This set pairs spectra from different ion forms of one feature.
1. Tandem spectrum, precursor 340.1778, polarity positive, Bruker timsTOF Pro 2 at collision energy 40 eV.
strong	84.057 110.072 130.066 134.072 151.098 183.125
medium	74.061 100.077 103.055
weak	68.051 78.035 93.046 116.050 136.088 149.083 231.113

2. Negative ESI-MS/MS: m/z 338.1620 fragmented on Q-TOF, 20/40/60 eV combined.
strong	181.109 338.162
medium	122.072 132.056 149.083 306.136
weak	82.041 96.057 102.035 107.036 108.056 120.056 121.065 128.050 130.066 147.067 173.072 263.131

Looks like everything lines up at 339.1705 from 340.1778 as [M+H]+, 339.1693 from 338.1620 as [M-H]- neutral.
MolecularFormula: C18H21N5O2
Main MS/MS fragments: from the [M-H]- precursor, 306.136 C17H16N5O-, 181.109 C8H13N4O-, 149.083 C7H9N4-, 132.056 C7H6N3-, 122.072 C6H8N3-
Translate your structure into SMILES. c1(C2CC(OC)CN2C(=O)CCc2ccc(C#N)cc2)nc(C)n[nH]1
